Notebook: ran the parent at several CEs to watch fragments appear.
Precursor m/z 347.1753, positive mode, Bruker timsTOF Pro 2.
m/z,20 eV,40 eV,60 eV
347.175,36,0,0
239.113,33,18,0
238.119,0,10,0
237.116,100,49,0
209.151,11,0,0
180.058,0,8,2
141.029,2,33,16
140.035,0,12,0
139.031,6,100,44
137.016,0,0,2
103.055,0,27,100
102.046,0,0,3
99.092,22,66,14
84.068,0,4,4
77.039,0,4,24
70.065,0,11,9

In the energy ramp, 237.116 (C13H18ClN2+) starts as the base peak and 103.055 (C8H7+) ends as it.
Adduct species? [M+H]+
Propose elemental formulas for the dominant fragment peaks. 237.116 C13H18ClN2+; 209.151 C9H17N6+; 139.031 C8H8Cl+; 103.055 C8H7+; 99.092 C5H11N2+; 77.039 C6H5+; 70.065 C4H8N+
Proposed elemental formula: C17H23ClN6
Inferred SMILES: CC(c1ccccc1Cl)N1CCN(Cc2nnnn2C2CC2)CC1
